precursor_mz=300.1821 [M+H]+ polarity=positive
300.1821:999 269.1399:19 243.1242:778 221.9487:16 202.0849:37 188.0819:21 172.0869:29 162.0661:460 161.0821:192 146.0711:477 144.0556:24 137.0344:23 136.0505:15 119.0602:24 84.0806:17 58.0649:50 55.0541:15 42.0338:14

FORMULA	C16H21N5O
SMILES	CN1CCN(c2ccc(-c3noc(CC4CC4)n3)cn2)CC1
INSTRUMENT	Orbitrap ID-X
COLLISION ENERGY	stepped or merged NCE 15/20/30/60
